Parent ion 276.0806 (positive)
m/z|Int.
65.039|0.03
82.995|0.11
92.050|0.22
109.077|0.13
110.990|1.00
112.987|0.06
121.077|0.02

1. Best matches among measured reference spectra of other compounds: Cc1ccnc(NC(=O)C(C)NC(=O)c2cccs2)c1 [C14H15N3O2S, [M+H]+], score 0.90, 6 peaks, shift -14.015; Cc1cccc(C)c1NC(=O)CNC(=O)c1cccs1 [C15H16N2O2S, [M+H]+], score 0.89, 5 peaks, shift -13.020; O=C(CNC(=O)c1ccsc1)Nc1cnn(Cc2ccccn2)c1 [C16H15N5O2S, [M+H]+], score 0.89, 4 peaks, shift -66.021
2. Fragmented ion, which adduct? [M+H]+
3. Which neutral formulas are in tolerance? C8H16F2NO5P (-0.3 ppm), C13H13N3O2S (+1.7 ppm), C7H16Cl2FN5O (+6.3 ppm), C6H16ClFN5O2P (+6.9 ppm); 35 CHNOPSFCl formulas within 10 ppm
4. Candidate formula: C13H13N3O2S
5. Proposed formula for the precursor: C13H14N3O2S+
6. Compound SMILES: c1cnc(NC(=O)CNC(=O)c2cccs2)cc1C
7. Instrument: Bruker timsTOF Pro 2
8. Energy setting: 60 eV
9. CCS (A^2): 162.7
